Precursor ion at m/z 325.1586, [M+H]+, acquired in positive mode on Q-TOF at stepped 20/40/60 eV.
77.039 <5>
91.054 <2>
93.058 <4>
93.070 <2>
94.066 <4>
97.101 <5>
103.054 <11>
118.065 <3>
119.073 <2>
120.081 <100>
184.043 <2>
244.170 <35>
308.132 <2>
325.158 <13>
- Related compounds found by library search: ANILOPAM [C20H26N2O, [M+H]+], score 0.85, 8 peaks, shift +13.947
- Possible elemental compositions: C16H21F5O (+0.2 ppm), C24H20O (-0.3 ppm), C16H24N2O3S (+1.7 ppm), C11H25ClN6OS (+4.4 ppm), C14H21FN6S (-5.9 ppm); 39 CHNOPSFCl formulas within 10 ppm
- Top-ranked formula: C16H24N2O3S
- Molecular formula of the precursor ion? C16H25N2O3S+
- Structural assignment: CCc1ccc(NC(=O)CC2CCCCC2)cc1S(N)(=O)=O
